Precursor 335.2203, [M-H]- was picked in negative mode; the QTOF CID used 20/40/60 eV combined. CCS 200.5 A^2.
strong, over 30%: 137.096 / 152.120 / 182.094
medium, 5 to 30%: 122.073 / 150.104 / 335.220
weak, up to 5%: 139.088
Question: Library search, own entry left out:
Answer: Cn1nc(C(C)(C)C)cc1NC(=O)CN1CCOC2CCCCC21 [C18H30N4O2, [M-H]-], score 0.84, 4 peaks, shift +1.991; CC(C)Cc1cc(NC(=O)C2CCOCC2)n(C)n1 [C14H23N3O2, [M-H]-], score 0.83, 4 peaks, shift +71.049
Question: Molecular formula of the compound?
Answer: C16H28N6O2
Question: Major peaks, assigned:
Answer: 182.094 C8H12N3O2-, 152.120 C8H14N3-, 150.104 C8H12N3-, 139.088 C7H11N2O-, 122.073 C6H8N3-
Question: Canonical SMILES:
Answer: Cn1nc(C(C)(C)C)cc1NC(=O)NC1CCN(CC(N)=O)CC1
